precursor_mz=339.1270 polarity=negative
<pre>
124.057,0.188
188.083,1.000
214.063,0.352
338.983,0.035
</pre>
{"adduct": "[M-H]-", "formula": "C18H17FN4O2", "smiles": "Cc1ccn2c(=O)c(NC(=O)Nc3ccc(C)c(F)c3)c(C)nc2c1", "instrument": "Orbitrap ID-X", "collision_energy": "NCE 20%"}
